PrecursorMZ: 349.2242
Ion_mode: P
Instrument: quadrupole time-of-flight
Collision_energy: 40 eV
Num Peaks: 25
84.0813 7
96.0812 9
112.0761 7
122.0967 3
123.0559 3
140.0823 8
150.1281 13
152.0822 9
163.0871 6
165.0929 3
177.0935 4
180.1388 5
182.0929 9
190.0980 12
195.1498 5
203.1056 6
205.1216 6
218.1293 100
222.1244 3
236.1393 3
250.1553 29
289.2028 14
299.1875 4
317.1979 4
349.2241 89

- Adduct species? [M+H]+
- Enter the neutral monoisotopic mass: 348.2161
- Main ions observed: 289.2028 C16H25N4O+, 250.1553 C13H20N3O2+, 218.1293 C12H16N3O+, 190.0980 C10H12N3O+, 150.1281 C10H16N+
- m/z 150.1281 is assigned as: C10H16N+
- Loss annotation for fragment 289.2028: C2H4O2
- Diagnostic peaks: 84.0813 = tetrahydropyridinium (piperidine type)
- Assigned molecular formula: C18H28N4O3
- Sum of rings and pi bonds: 7
- Top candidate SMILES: COCc1nc(OC)cc(N2CCC(CN3CCCCC3=O)CC2)n1
